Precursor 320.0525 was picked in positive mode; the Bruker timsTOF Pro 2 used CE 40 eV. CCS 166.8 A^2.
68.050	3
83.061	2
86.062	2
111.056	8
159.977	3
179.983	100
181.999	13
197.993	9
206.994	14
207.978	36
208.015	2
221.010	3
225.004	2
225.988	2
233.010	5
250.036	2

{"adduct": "[M+H]+", "candidate_formulas": "C11H9ClF3N5O (+1.4 ppm), C12H15FNO4PS (+2.8 ppm), C13H18ClNO2S2 (-4.8 ppm); 76 CHNOPSFCl formulas within 10 ppm", "formula": "C11H9ClF3N5O", "precursor_ion": "C11H10ClF3N5O+", "fragments": "207.978 C7H2ClF3NO+, 206.994 C7H3ClF3N2+, 179.983 C6H2ClF3N+", "rdbe": "8", "smiles": "Cn1cc(CNC(=O)c2ncc(C(F)(F)F)cc2Cl)nn1"}
